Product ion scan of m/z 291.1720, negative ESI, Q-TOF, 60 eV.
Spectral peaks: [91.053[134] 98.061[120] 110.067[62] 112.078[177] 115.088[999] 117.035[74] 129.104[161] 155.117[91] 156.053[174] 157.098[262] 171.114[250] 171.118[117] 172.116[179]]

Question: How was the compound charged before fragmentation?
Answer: [M-H]-
Question: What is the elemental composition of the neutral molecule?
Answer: C16H24N2O3
Question: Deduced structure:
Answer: CCCC(NC(=O)Cc1ccccc1)C(=O)NCC(C)O
